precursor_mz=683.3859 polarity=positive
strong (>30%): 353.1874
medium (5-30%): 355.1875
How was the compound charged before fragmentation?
[2M+Na]+
Proposed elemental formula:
C16H30N2O3S
Formula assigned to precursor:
C32H60N4NaO6S2+
Which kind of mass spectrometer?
Bruker timsTOF Pro 2
Which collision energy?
20 eV
Collision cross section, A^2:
255.7
